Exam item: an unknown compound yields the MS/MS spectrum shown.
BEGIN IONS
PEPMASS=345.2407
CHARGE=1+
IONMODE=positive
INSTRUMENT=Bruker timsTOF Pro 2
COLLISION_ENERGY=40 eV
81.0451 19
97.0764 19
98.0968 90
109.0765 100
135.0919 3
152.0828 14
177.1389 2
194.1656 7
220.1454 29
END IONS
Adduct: [M+H]+
Formula: C18H28N6O
Smiles: CCn1cc(CNC(=O)N2CCCCCC2c2c(C)n[nH]c2C)cn1
